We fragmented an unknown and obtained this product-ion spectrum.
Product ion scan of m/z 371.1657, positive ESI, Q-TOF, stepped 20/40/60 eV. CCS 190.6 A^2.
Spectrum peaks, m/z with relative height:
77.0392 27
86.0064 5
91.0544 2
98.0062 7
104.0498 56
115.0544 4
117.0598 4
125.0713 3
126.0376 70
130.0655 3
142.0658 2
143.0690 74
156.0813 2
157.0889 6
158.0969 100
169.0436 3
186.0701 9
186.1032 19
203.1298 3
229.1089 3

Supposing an [M+H]+ ion, M works out to 371.1657 - 1.0073 = 370.1584 Da.
Mass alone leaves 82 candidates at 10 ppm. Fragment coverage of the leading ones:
C15H23FN6O2S -0.8 ppm, 100%
C16H27N4O2PS -2.2 ppm, 100%
C18H22N6OS +2.3 ppm, 100%
Parsimony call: C18H22N6OS (+2.3 ppm, RDBE 11) beats C15H23FN6O2S, which covers the fragments equally but needs more heteroatom kinds.
So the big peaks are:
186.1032 C11H12N3+, loss of C7H11N3OS
186.0701 C7H12N3OS+, loss of C11H11N3
126.0376 C6H8NS+, loss of C12H15N5O
98.0062 C4H4NS+, loss of C14H19N5O
86.0064 C3H4NS+, loss of C15H19N5O
77.0392 C6H5+, loss of C12H18N6OS; phenyl
Putative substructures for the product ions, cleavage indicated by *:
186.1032 *C(C)(C)c1cn(-c2ccccc2)nn1
186.0701 *NC(=O)NC(CC)c1nccs1
126.0376 *C(CC)c1nccs1
98.0062 *C(*)c1nccs1
The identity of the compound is CC(C)(NC(=O)NC(CC)c1nccs1)c1cn(-c2ccccc2)nn1, formula C18H22N6OS.
